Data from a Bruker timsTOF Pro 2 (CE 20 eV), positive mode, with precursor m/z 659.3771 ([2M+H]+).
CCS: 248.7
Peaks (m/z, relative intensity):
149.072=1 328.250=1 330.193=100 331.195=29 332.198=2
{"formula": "C17H23N5O2", "precursor_ion": "C34H47N10O4+", "smiles": "CN(C)c1ccc(C(=O)NC2CCCOC2c2cnn(C)c2)cn1"}
